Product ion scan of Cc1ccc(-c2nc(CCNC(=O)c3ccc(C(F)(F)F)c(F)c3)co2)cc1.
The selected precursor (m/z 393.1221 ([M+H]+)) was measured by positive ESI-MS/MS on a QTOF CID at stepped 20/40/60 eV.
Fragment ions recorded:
[
186.0920 / 1.00
393.1222 / 0.92
118.0655 / 0.62
158.0970 / 0.17
191.0125 / 0.16
163.0170 / 0.10
69.0336 / 0.10
91.0544 / 0.06
]
